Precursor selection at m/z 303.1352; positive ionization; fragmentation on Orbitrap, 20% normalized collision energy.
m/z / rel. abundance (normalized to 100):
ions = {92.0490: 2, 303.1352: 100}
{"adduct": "[M+H]+", "candidate_formulas": "C17H14N6 (-0.2 ppm), C12H25F2O2PS (-0.6 ppm), C10H20F2N2O6 (-3.4 ppm); 21 CHNOPSFCl formulas within 5 ppm", "formula": "C17H14N6", "precursor_ion": "C17H15N6+", "smiles": "c1ccc(-c2cc(NCc3cccnc3)n3ncnc3n2)cc1"}
